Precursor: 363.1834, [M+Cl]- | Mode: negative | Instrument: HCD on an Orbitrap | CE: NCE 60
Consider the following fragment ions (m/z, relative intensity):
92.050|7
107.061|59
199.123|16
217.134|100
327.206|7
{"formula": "C20H28N2O2", "groups": "amide; benzene ring", "smiles": "O=C(Nc1ccccc1NC(=O)C1CCCCC1)C1CCCCC1", "name": "N-{2-[(cyclohexylcarbonyl)amino]phenyl}cyclohexanecarboxamide"}
